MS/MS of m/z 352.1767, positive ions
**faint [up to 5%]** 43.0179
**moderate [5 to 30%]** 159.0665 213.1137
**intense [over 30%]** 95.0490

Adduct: [M+H]+
Candidate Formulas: C19H21N5O2 (-0.3 ppm), C12H26F4N3O2P (-1.3 ppm), C17H26N3O3P (-5.0 ppm); 20 CHNOPSFCl formulas within 5 ppm
Formula: C19H21N5O2
Precursor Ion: C19H22N5O2+
Groups: amide; pyridine; piperidine; furan
Smiles: Cc1ccc(CNC(=O)C2CCN(c3cnc4nccnc4c3)CC2)o1
Name: N-[(5-METHYLFURAN-2-YL)METHYL]-1-{PYRIDO[2,3-B]PYRAZIN-7-YL}PIPERIDINE-4-CARBOXAMIDE
Instrument: Orbitrap ID-X
Collision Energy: NCE 60
